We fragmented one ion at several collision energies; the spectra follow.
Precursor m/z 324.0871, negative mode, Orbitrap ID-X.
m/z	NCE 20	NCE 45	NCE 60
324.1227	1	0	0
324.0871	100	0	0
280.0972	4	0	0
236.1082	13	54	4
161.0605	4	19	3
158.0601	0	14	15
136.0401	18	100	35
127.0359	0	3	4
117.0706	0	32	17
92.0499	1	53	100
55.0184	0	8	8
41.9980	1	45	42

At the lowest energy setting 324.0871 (C18H14NO5-) is the base peak; at the highest, 92.0499 (C6H6N-) is.
Question: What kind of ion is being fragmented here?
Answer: [M-H]-
Question: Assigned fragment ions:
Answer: 236.1082 C16H14NO-, 161.0605 C10H9O2-, 158.0601 C10H8NO-, 136.0401 C7H6NO2-, 117.0706 C9H9-, 92.0499 C6H6N-, 41.9980 CNO-
Question: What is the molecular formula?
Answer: C18H15NO5
Question: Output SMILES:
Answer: CC1(C(=O)Nc2ccccc2C(=O)O)Cc2ccccc2C(=O)O1
